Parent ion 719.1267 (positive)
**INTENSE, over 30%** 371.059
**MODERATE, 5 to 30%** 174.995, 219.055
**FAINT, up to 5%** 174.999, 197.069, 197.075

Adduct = [2M+Na]+
Formula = C15H13FN4O3S
Instrument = Bruker timsTOF Pro 2
Collision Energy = stepped 20/40/60 eV
Ccs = 240.0
